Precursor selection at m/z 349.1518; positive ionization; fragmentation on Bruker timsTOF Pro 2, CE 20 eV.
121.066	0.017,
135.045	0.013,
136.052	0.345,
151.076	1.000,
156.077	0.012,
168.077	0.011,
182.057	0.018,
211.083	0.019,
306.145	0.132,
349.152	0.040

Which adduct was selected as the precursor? [M+H]+. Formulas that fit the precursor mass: C12H16F4N8 (+3.2 ppm), C16H20N4O5 (+3.3 ppm), C16H20F4N2O2 (-4.5 ppm), C16H28O4S2 (+4.7 ppm), C17H24F3O2P (-6.0 ppm); 66 CHNOPSFCl formulas within 10 ppm. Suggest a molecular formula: C16H20N4O5. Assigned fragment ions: 151.076 C9H11O2+, 136.052 C6H6N3O+. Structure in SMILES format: COC(=O)Cn1ccc(NC(=O)NCc2cccc(OC)c2OC)n1.
